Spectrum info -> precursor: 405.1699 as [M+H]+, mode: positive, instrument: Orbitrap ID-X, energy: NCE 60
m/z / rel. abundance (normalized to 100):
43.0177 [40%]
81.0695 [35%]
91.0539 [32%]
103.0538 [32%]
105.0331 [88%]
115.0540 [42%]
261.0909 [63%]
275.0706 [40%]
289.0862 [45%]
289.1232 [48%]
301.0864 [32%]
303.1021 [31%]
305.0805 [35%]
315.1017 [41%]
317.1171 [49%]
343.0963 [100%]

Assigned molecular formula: C25H24O5
Predicted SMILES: CCC(C)C(=O)c1c2c(c3oc(=O)cc(-c4ccccc4)c3c1O)C=CC(C)(C)O2
Name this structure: MAB5
